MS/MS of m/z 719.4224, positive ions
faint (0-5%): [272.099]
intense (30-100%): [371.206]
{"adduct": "[2M+Na]+", "formula": "C18H28N4O3", "precursor_ion": "C36H56N8NaO6+", "fragments": "371.206 C18H28N4NaO3+", "instrument": "Bruker timsTOF Pro 2", "collision_energy": "60 eV", "ccs": "280.0"}
